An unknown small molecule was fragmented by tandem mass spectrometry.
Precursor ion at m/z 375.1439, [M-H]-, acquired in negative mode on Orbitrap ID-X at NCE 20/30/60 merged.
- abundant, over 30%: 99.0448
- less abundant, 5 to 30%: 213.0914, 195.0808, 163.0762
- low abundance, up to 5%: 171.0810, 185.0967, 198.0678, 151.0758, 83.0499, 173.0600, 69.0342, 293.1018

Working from [M-H]-: M = 375.1439 + 1.0073 = 376.1512 Da.
Searched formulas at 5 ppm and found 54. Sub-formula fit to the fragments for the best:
C13H21FN6O6 +1.4 ppm, 100%
C14H17FN10O2 -2.2 ppm, 100%
C20H24O7 -2.7 ppm, 100%
C15H21N8O2P -3.5 ppm, 100%
Tie-break: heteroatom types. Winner C20H24O7 (-2.7 ppm, RDBE 9); runner-up C13H21FN6O6 needs more element kinds.
Peak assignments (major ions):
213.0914 C14H13O2-, loss of C6H10O5
195.0808 C14H11O-, loss of C6H12O6
171.0810 C12H11O-, loss of C8H12O6
99.0448 C5H7O2-, loss of C15H16O5
Bond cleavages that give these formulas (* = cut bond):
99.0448 *OC(=O)C(C)=CC
The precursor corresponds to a C20H24O7 species with structure C=C1CC(=O)C2OC2(C)CC2OC(=O)C(=C)C2C(O)C1OC(=O)C(C)=CC.
Based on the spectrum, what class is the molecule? Lipids and lipid-like molecules > Fatty Acyls > Fatty acid esters
